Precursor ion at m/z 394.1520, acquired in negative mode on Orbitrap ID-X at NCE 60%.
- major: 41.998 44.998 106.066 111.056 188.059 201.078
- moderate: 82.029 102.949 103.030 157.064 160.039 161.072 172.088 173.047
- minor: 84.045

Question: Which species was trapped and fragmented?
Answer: [M+HCOO]-
Question: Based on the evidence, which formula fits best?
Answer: C19H19N5O2
Question: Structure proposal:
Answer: C1(n2c(-c3cccnc3)nn(CC(=O)Nc3ccccc3C)c2=O)CC1
